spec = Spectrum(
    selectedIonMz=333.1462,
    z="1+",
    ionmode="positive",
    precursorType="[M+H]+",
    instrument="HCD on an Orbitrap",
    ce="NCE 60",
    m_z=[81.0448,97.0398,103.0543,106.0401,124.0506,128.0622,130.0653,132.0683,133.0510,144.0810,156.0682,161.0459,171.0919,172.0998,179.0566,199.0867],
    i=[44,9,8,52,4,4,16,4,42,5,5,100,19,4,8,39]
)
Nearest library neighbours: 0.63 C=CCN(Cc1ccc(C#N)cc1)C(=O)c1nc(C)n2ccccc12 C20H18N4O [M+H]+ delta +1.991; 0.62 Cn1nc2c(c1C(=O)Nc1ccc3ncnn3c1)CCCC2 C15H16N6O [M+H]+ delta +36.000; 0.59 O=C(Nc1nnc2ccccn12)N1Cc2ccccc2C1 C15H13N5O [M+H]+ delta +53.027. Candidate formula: C18H16N6O. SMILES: Cc1cc(C)n(-c2ccc(C(=O)Nc3cn4cccnc4n3)cc2)n1.
